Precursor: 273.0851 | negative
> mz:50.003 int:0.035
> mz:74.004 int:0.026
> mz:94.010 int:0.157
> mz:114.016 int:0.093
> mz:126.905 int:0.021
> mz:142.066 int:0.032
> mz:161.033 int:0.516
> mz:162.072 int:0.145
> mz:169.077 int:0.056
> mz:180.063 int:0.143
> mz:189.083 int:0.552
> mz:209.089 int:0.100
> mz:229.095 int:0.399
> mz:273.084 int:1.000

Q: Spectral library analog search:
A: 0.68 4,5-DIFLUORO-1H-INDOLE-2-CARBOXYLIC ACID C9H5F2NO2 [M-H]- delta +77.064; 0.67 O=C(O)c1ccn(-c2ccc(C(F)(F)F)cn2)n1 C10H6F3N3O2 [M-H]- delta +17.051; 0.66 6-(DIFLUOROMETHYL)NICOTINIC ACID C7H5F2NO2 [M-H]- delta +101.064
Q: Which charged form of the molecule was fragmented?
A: [M-H]-
Q: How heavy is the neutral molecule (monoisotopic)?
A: 274.0929
Q: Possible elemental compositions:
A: C12H13F3N2O2 (-2.0 ppm), C7H19N2O7P (-2.2 ppm), C8H20FN2O3PS (+2.7 ppm); 15 CHNOPSFCl formulas within 5 ppm
Q: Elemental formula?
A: C12H13F3N2O2
Q: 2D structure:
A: O=C(O)C1CCN(c2ccc(C(F)(F)F)cn2)CC1
Q: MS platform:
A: Orbitrap ID-X, MSn scans merged into one pseudo-MS2
Q: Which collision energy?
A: stepped or merged NCE 20/40/45/60
